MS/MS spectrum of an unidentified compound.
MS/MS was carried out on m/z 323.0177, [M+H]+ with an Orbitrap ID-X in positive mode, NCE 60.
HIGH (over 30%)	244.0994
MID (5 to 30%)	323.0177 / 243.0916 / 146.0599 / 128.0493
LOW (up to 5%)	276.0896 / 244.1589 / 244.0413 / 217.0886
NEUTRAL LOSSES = Br (a bromine radical) to 244.0994; BrH (hydrogen bromide) to 243.0916
FORMULA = C17H11BrN2
SMILES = n1c(-c2ccc(Br)cc2)cn2c1ccc1ccccc12
